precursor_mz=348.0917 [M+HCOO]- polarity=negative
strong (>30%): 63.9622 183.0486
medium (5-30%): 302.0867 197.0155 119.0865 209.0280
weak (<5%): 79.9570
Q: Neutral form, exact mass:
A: 303.0929
Q: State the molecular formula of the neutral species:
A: C16H17NO3S
Q: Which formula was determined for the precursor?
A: C17H18NO5S-
Q: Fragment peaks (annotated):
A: 302.0867 C16H16NO3S-, 183.0486 C9H11O2S-, 63.9622 O2S-
Q: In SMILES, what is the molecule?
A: N(C(=O)CS(=O)(=O)Cc1ccc(C)cc1)c1ccccc1
Q: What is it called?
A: 2-[(4-methylbenzyl)sulfonyl]-N-phenylacetamide
Q: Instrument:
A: Orbitrap ID-X
Q: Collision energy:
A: NCE 30%
